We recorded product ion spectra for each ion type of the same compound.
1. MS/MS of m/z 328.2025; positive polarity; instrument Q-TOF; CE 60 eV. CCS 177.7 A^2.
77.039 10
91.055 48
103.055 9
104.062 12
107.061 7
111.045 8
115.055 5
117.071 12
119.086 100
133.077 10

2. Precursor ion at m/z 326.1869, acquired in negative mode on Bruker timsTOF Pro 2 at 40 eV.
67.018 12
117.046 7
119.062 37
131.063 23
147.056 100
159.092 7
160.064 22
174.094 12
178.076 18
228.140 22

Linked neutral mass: 327.1952 from 328.2025 as [M+H]+, 327.1942 from 326.1869 as [M-H]-
Chemical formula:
C19H25N3O2
Give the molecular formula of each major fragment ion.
from the [M+H]+ precursor, 133.077 C8H9N2+; 119.086 C9H11+; 117.071 C9H9+; 104.062 C8H8+; 91.055 C7H7+
Give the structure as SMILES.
Cc1ccc(CN(C)C(=O)C2CCCOC2c2ncc[nH]2)cc1C
